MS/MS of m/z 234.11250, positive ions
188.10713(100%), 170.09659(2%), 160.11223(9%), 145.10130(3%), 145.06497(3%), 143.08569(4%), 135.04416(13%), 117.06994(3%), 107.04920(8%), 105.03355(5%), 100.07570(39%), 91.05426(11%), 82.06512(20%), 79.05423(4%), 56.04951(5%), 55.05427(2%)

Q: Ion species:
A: [M+H]+
Q: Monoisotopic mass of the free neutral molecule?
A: 233.1052
Q: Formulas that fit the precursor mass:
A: C13H15NO3 (+0.1 ppm), C6H15N7OS (-2.8 ppm), C7H16N5O2P (+4.6 ppm); 6 CHNOPSFCl formulas within 5 ppm
Q: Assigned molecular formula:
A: C13H15NO3
Q: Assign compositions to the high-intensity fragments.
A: 188.10713 C12H14NO+; 160.11223 C11H14N+; 135.04416 C8H7O2+; 107.04920 C7H7O+; 105.03355 C7H5O+; 100.07570 C5H10NO+; 91.05426 C7H7+; 82.06512 C5H8N+
Q: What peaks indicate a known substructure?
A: 91.05426 = benzyl/tropylium
Q: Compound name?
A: 2-(2-oxopiperidin-1-yl)-2-phenylacetic acid
Q: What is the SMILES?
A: O=C(O)C(c1ccccc1)N1CCCCC1=O
Q: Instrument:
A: Orbitrap ID-X
Q: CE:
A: NCE 30
